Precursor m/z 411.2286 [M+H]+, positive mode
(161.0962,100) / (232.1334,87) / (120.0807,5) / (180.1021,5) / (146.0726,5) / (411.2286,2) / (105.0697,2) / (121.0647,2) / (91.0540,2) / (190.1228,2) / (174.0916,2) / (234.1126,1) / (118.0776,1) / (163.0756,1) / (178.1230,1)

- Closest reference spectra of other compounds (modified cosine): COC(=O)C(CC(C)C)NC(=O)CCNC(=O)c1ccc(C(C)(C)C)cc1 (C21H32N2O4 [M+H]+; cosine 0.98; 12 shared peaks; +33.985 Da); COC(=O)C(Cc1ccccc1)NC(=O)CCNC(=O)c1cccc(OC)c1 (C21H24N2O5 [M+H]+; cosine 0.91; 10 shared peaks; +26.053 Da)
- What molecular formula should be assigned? C24H30N2O4
- Key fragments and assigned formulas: 232.1334 C14H18NO2+, 180.1021 C10H14NO2+, 161.0962 C11H13O+, 146.0726 C10H10O+, 120.0807 C8H10N+
- What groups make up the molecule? ester; amide; methoxy; benzene ring
- What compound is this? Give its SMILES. c1cc(C(C)(C)C)ccc1C(=O)NCCC(=O)NC(Cc1ccccc1)C(=O)OC
- Instrument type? Orbitrap ID-X
- CE: merged NCE 20/30/60
